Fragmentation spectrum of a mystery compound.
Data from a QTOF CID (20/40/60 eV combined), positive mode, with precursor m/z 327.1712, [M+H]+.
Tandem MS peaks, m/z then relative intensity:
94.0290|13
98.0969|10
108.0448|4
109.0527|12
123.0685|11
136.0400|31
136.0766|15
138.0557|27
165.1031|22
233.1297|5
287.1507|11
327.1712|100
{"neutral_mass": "326.1630", "precursor_ion": "C19H23N2O3+", "fragments": "165.1031 C9H13N2O+, 138.0557 C7H8NO2+, 136.0400 C7H6NO2+, 109.0527 C6H7NO+, 94.0290 C5H4NO+", "formula": "C19H22N2O3", "rdbe": "10", "groups": "amide; benzene ring; pyridine; piperidine", "smiles": "Cn1cc(C(=O)N2CCC(COc3ccccc3)CC2)ccc1=O"}
